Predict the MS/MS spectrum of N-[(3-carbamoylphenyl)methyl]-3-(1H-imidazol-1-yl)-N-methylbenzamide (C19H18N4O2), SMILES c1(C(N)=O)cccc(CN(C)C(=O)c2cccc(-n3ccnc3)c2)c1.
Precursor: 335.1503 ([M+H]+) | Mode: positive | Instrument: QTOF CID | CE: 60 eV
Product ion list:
LARGE, over 30% | 144.0690, 116.0502, 106.0658, 134.0612, 143.0613, 171.0564
MEDIUM, 5 to 30% | 79.0557, 77.0399, 91.0551, 231.0924, 233.1082, 89.0396, 204.0814, 206.0941
